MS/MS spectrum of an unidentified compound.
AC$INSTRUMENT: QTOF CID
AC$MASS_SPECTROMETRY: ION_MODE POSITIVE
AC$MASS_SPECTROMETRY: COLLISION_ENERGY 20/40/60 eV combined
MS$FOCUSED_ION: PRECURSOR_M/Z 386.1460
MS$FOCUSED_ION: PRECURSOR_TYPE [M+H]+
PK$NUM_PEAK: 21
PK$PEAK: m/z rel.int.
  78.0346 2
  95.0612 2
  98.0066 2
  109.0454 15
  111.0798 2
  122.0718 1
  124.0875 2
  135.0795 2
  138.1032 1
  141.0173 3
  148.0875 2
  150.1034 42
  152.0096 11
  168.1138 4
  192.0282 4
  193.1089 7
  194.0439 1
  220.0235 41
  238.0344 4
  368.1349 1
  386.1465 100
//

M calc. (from [M+H]+): 386.1460 - 1.0073 = 385.1387 Da
Mass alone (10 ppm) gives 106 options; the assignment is C19H20FN5OS, error +3.8 ppm, RDBE 12.
Main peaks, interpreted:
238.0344 C14H8NOS+, loss of C5H13FN4
220.0235 C11H7FNOS+, loss of C8H14N4
193.1089 C9H13N4O+, loss of C10H8FNS
192.0282 C10H7FNS+, loss of C9H14N4O
109.0454 C7H6F+, loss of C12H15N5OS; fluorobenzyl
Bond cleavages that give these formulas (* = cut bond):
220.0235 *C(=O)c1csc(Cc2ccc(F)cc2)n1
193.1089 *C(=O)NC1CCc2nc(CC)nn2C1
192.0282 *c1csc(Cc2ccc(F)cc2)n1
109.0454 *Cc1ccc(F)cc1
Correct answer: CCc1nc2n(n1)CC(NC(=O)c1csc(Cc3ccc(F)cc3)n1)CC2 with formula C19H20FN5OS
